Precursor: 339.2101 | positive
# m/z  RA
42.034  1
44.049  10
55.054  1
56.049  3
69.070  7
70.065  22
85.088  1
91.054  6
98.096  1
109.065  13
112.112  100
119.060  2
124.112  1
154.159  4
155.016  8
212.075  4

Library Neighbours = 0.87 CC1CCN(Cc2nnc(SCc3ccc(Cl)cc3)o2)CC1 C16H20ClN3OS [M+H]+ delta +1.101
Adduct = [M+H]+
Formula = C18H30N2O2S
Fragments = 112.112 C7H14N+, 70.065 C4H8N+, 44.049 C2H6N+
Class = Benzenoids > Benzene and substituted derivatives > Benzenesulfonamides
Smiles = Cc1cccc(S(=O)(=O)N(C)C(C)CCN2CCC(C)CC2)c1
Instrument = Orbitrap ID-X
Collision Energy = NCE 60
